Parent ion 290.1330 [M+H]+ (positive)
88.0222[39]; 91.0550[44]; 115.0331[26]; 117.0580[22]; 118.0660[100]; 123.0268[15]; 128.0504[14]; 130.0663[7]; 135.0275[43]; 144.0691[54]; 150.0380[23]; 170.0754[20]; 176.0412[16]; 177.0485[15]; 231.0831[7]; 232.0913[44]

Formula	C15H19N3OS
Fragments	232.0913 C12H14N3S+; 177.0485 C9H9N2S+; 176.0412 C9H8N2S+; 170.0754 C7H12N3S+; 118.0660 C8H8N+; 117.0580 C8H7N+; 115.0331 C4H7N2S+; 91.0550 C7H7+
Smiles	CCc1nsc(N2CC(c3ccccc3)OCC2C)n1
Name	4-(3-ethyl-1,2,4-thiadiazol-5-yl)-5-methyl-2-phenylmorpholine
Instrument	Bruker timsTOF Pro 2
Collision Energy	40 eV
Ccs	159.4
